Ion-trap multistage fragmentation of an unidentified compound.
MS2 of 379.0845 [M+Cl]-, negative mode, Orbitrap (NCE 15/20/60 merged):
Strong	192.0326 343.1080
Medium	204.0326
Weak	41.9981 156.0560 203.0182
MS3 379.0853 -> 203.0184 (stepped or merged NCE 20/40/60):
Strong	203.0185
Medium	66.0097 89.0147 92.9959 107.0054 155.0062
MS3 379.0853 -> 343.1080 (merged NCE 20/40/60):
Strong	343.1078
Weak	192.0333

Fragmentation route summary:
C16H17Cl2N6O- -(ClH)-> C16H16ClN6O-
Candidate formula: C16H17ClN6O. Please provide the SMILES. Cc1nn(C)cc1C(=O)NCCc1nc(-c2ccc(Cl)cc2)n[nH]1.
